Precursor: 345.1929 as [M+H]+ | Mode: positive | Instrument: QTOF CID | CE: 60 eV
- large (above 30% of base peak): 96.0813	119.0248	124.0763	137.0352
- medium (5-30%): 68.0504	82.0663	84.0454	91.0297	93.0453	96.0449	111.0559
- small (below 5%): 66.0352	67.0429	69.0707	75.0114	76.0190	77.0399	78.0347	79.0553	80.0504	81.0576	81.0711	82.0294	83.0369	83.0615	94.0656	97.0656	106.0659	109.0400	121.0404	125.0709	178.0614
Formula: C18H24N4O3
Smiles: O=C(Nc1ccc(OC2CCCC2)nc1)NC1CC(=O)N(C2CC2)C1
